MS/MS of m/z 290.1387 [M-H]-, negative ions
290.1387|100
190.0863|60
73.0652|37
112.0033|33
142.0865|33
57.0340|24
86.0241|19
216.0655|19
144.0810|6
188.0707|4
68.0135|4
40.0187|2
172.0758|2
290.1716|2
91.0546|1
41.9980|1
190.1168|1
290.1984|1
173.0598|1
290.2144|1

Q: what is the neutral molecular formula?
C16H21NO4
Interpreted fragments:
190.0863 C11H12NO2-; 112.0033 C4H2NO3-; 73.0652 C4H9O-
Candidate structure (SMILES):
CC(C)(C)OC(=O)N1CC(c2ccccc2)CC1C(=O)O
Which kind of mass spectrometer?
Orbitrap ID-X
Collision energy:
stepped or merged NCE 20/30/60
